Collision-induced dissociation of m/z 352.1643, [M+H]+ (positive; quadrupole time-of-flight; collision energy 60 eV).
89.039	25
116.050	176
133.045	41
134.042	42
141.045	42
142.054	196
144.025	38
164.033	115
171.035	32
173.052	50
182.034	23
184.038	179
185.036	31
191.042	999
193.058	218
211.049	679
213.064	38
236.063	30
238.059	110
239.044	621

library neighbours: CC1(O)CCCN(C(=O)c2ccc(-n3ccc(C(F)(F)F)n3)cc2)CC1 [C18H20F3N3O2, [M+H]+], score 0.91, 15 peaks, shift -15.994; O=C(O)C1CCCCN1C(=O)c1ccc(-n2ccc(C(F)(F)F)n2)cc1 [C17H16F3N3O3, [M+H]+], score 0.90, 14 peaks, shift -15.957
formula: C18H20F3N3O
fragments: 239.044 C11H6F3N2O+; 238.059 C11H7F3N3+; 211.049 C10H6F3N2+; 173.052 C10H6FN2+; 141.045 C9H5N2+
smiles: CC(C)N(C(=O)c1ccc(-n2ccc(C(F)(F)F)n2)cc1)C1CCC1
name: N-cyclobutyl-N-(propan-2-yl)-4-[3-(trifluoromethyl)-1H-pyrazol-1-yl]benzamide
